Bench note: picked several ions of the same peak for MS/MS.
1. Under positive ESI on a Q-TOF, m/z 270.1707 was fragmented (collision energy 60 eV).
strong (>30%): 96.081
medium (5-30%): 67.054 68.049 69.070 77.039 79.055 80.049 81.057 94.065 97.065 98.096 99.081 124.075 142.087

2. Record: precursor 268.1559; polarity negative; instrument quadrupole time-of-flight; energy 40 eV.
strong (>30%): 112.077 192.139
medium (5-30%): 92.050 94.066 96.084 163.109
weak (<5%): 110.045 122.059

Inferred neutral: 269.1634 from 270.1707 as [M+H]+; 269.1632 from 268.1559 as [M-H]-
formula	C14H23NO4
fragments	from the [M-H]- precursor, 192.139 C12H18NO-; 112.077 C6H10NO-; 96.084 C6H10N-; 94.066 C6H8N-; 92.050 C6H6N-
smiles	C1CC(COC)(C(=O)O)CCN1C(=O)C1CC1(C)C
